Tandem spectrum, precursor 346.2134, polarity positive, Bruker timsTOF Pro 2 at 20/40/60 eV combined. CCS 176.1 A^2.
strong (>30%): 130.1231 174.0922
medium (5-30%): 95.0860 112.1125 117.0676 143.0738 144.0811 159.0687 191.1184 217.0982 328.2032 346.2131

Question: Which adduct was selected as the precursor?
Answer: [M+H]+
Question: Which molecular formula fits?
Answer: C19H27N3O3
Question: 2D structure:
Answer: COc1cccc2[nH]cc(CCNC(=O)NCC3CCCCC3O)c12
